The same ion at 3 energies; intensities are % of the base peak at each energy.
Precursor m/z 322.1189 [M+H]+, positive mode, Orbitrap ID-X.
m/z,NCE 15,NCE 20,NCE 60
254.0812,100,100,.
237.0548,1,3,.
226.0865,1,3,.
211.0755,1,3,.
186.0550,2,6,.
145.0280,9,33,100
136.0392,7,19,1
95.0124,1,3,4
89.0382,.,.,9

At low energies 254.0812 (C15H12NO3+) dominates the spectrum; 145.0280 (C9H5O2+) does so at high energies.
Question: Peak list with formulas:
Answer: 254.0812 C15H12NO3+; 145.0280 C9H5O2+; 136.0392 C7H6NO2+
Question: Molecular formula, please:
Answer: C18H15N3O3
Question: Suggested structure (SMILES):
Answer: O=C(NCC(c1ccco1)n1cccn1)c1cc2ccccc2o1
